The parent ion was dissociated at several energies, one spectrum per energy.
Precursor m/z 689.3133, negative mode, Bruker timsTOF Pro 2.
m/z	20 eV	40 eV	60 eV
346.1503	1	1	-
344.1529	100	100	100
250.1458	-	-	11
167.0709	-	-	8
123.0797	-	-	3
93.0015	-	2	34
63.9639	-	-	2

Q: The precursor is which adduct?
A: [2M-H]-
Q: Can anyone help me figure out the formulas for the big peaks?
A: 344.1529 C16H26NO5S-, 250.1458 C14H20NO3-, 93.0015 C2H5O2S-
Q: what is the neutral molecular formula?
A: C16H27NO5S
Q: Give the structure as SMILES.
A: C1CCC(CC(=O)O)(CC(=O)N2CCC(S(=O)(=O)CC)CC2)C1
